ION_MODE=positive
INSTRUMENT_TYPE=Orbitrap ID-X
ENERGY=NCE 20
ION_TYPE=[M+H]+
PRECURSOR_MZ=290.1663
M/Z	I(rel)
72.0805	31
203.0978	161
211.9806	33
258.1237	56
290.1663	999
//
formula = C16H20FN3O
precursor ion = C16H21FN3O+
fragments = 203.0978 C12H12FN2+, 72.0805 C4H10N+
smiles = CCN(C)C(=O)C(C)Nc1cc(C)nc2ccc(F)cc12
